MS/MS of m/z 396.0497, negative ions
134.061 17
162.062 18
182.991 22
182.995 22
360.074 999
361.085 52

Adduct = [M+Cl]-
Formula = C15H15ClF3N3O2
Smiles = n1c(C(F)(F)F)c(Cl)c(C)n1CC(=O)NCc1ccccc1CO
Instrument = Bruker timsTOF Pro 2
Collision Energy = 20 eV
Ccs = 182.6
